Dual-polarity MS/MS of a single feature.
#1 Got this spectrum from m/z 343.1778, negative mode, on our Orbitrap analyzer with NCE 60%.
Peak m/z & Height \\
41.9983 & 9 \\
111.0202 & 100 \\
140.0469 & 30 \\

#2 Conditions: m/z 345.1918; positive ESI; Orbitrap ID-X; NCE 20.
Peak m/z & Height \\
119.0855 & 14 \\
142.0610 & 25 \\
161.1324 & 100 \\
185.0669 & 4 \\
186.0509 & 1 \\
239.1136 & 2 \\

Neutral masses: 344.1851 from 343.1778 as [M-H]-; 344.1845 from 345.1918 as [M+H]+.
Question: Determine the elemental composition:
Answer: C18H24N4O3
Question: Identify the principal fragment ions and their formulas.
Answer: from the [M-H]- precursor, 140.0469 C5H6N3O2-, 111.0202 C4H3N2O2-, 41.9983 CNO-
Question: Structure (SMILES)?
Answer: CCc1ccc(C(NC(=O)N2CC3(C2)NC(=O)NC3=O)C(C)C)cc1
